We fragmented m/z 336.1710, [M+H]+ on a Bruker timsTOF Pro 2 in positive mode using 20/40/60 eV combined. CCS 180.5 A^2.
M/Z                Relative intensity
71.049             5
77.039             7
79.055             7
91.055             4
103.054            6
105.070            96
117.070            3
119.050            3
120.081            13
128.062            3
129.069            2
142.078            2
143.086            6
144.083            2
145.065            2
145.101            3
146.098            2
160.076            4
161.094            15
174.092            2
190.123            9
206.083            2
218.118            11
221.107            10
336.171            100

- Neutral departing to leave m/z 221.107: C5H9NO2
- Empirical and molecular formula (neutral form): C20H21N3O2
- Deduced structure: O=C(NCc1cccc(Cn2cnc3ccccc32)c1)C1CCCO1
